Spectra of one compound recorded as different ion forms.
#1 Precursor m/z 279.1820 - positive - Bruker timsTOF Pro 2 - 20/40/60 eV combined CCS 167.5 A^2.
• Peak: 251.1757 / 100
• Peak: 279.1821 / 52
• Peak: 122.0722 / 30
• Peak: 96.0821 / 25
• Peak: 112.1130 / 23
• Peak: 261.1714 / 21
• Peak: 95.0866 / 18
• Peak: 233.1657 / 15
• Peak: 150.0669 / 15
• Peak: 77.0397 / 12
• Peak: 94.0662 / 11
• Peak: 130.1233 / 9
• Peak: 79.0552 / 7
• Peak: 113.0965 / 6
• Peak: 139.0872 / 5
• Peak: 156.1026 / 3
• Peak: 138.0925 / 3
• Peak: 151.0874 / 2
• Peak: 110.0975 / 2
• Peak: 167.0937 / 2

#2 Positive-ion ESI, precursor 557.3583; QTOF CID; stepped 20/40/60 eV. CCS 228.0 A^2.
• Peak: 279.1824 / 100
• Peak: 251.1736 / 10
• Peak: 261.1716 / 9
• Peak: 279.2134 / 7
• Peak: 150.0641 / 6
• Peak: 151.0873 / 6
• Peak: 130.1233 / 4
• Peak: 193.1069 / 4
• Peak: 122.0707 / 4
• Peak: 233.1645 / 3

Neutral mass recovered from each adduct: 278.1747 from 279.1820 as [M+H]+, 278.1755 from 557.3583 as [2M+H]+.
Q: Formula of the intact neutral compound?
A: C14H22N4O2
Q: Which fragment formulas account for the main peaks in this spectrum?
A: from the [2M+H]+ precursor, 279.1824 C14H23N4O2+; 261.1716 C14H21N4O+; 193.1069 C9H13N4O+; 130.1233 C7H16NO+; 122.0707 C6H8N3+
Q: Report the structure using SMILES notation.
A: CCC1(CO)CCCN1C(=O)C1CCc2[nH]nnc2C1
